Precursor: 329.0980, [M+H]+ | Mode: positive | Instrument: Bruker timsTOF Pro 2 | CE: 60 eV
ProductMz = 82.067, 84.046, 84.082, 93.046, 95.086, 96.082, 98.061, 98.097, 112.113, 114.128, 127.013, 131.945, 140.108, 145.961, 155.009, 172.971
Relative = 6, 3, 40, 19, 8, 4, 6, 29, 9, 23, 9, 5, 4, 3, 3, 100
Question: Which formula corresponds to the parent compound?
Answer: C13H21BrN4O
Question: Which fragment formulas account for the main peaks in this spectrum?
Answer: 172.971 C5H6BrN2+; 98.097 C6H12N+; 84.082 C5H10N+
Question: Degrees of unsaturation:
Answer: 5
Question: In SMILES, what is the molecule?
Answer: CC1CCCN(C(=O)NCc2nn(C)cc2Br)CC1
